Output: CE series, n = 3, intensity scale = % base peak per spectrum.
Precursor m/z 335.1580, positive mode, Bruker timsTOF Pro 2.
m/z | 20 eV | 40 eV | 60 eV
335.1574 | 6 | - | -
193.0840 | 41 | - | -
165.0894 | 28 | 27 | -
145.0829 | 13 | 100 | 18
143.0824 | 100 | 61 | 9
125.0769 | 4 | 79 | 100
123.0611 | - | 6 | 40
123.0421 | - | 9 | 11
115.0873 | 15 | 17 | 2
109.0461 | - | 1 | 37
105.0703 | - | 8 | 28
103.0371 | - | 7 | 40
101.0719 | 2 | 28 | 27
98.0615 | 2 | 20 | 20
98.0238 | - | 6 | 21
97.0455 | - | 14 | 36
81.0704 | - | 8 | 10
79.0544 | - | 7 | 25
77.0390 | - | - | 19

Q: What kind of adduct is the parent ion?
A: [M+H]+
Q: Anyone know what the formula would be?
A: C15H21F3N2O3
Q: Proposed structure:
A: CCN(C(=O)CC1CCC(C(F)(F)F)CC1)C1CC(=O)NC1=O
Q: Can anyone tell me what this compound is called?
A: N-(2,5-dioxopyrrolidin-3-yl)-N-ethyl-2-[4-(trifluoromethyl)cyclohexyl]acetamide
